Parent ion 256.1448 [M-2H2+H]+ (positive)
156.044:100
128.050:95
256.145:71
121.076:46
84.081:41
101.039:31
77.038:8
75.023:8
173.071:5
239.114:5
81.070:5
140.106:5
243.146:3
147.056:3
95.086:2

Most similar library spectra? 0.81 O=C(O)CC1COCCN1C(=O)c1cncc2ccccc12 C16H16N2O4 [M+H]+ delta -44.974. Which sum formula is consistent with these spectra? C15H21N3O. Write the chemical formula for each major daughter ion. 156.044 C10H6NO+, 121.076 C7H9N2+, 84.081 C5H10N+, 77.038 C6H5+, 75.023 C6H3+. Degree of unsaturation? 7. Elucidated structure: C1CCC(CC(=O)N2CCc3ccncc32)C(N)C1. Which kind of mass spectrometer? Bruker timsTOF Pro 2. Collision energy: 20/40/60 eV combined. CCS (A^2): 164.4.
